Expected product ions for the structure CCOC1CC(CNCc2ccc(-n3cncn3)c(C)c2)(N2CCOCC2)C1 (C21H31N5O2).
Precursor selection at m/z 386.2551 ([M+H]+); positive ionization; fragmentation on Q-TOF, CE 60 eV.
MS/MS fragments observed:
| m/z | rel. int. | ion |
|---|---|---|
| 172.087 | 227 | C10H10N3+ |
| 154.087 | 399 | C8H12NO2+ |
| 152.108 | 289 | C9H14NO+ |
| 145.077 | 291 |  |
| 140.108 | 90 | C8H14NO+ |
| 126.092 | 116 | C7H12NO+ |
| 122.097 | 71 | C8H12N+ |
| 118.066 | 999 | C8H8N+ |
| 117.058 | 310 | C8H7N+ |
| 108.081 | 77 | C7H10N+ |
| 94.066 | 71 | C6H8N+ |
| 91.055 | 332 | C7H7+ |
